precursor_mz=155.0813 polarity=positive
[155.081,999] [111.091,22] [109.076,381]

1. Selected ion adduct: [M+H]+
2. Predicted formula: C7H10N2O2
3. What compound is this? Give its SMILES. Cc1cc(CC(=O)O)n(C)n1
4. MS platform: Orbitrap ID-X
5. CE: 20% (normalized)
